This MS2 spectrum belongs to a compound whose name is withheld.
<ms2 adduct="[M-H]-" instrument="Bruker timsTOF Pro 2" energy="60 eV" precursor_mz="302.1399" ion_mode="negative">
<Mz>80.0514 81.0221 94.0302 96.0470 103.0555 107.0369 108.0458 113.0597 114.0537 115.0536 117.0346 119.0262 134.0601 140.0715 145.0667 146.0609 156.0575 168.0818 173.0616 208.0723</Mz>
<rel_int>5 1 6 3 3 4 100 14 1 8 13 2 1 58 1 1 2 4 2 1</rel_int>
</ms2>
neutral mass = 303.1471
precursor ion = C17H20NO4-
fragments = 168.0818 C12H10N-; 140.0715 C7H10NO2-; 117.0346 C8H5O-; 115.0536 C9H7-; 113.0597 C6H9O2-; 108.0458 C6H6NO-; 94.0302 C5H4NO-; 80.0514 C5H6N-
formula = C17H21NO4
rdbe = 8
groups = carboxylic acid, amide, methoxy, benzene ring, piperidine
smiles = C1(OC)(C(=O)N2CCC(c3ccccc3C(=O)O)CC2)CC1
